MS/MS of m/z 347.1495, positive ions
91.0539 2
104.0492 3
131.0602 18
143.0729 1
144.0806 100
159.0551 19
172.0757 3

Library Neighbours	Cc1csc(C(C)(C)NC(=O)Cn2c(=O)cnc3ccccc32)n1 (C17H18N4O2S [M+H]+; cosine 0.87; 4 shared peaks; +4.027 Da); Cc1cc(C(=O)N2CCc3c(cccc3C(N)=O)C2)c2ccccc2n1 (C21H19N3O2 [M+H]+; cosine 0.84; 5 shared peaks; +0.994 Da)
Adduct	[M+H]+
Neutral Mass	346.1430
Formula	C20H18N4O2
Smiles	Cn1cc(CC(=O)NCc2nccnc2-c2ccco2)c2ccccc21
Instrument	Orbitrap ID-X
Collision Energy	NCE 60
